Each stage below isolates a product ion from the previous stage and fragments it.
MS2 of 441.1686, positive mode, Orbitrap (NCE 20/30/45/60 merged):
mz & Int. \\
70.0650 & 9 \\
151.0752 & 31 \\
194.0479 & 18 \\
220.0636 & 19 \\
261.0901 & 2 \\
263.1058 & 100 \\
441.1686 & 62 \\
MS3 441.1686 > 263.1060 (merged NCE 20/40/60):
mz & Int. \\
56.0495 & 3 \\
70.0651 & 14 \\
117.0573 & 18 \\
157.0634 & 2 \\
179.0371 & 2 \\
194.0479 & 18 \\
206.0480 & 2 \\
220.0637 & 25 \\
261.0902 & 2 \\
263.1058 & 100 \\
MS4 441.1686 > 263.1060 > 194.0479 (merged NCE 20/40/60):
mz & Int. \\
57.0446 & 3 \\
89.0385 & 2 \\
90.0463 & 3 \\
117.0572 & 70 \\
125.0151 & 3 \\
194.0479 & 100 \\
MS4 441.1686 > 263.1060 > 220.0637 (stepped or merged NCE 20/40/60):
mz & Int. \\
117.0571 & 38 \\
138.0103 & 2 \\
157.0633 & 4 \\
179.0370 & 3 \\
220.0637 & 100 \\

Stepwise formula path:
C23H26ClN4O3+ -(C10H10O3)-> C13H16ClN4+ -(C4H7N)-> C9H9ClN3+
C23H26ClN4O3+ -(C10H10O3)-> C13H16ClN4+ -(C2H5N)-> C11H11ClN3+
Question: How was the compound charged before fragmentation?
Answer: [M+H]+
Question: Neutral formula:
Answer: C23H25ClN4O3
Question: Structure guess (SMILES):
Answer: COc1ccc(CC(=O)N2CCN(c3nccn3-c3cccc(Cl)c3)CC2)cc1OC
